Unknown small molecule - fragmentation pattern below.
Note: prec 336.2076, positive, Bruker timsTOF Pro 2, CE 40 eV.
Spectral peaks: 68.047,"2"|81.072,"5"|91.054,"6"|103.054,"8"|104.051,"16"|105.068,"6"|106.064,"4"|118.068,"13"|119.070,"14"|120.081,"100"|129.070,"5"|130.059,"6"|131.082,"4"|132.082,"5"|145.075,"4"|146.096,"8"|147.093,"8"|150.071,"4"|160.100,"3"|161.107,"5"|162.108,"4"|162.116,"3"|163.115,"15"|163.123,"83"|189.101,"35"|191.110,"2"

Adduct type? [M+H]+. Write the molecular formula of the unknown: C21H25N3O. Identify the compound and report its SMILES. c1ccc(C2(CNC(=O)N3CCN(c4ccccc4)CC3)CC2)cc1.
